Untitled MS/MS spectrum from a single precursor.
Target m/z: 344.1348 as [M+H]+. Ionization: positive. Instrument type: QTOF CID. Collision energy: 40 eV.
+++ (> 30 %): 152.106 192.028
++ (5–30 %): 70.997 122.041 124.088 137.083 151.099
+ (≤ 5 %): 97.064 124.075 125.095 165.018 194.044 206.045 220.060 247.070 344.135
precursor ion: C17H19FN5S+
fragments: 192.028 C10H7FNS+, 152.106 C7H12N4+, 151.099 C7H11N4+, 137.083 C6H9N4+, 124.088 C6H10N3+
formula: C17H18FN5S
rdbe: 11
smiles: c1(-c2ccccc2F)nc(CN2CCn3c(CC)nnc3C2)cs1
